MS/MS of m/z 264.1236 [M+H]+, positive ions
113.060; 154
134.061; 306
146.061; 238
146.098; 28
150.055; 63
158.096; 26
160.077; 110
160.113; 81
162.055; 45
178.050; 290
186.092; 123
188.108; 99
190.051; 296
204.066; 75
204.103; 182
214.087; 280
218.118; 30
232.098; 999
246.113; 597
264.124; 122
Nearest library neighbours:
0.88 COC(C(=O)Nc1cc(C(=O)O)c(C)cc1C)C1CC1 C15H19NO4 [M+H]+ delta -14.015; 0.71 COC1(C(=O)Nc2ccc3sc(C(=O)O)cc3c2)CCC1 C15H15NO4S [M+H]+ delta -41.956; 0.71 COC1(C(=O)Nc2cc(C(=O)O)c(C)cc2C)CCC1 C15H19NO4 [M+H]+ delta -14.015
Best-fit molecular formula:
C14H17NO4
Formula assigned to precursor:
C14H18NO4+
Major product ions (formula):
246.113 C14H16NO3+; 232.098 C13H14NO3+; 134.061 C8H8NO+
Characteristic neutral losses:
H2O (water) to 246.113, CH4O (methanol) to 232.098
Please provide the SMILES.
COC1CC(C(=O)Nc2ccc(C)c(C(=O)O)c2)C1
Instrument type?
Bruker timsTOF Pro 2
Which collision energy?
20 eV
